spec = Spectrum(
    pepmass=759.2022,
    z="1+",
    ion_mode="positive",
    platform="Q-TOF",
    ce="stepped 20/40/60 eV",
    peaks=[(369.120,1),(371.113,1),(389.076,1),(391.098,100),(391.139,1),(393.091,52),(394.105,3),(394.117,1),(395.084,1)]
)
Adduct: [2M+Na]+. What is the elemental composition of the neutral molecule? C16H21ClN4O2S.
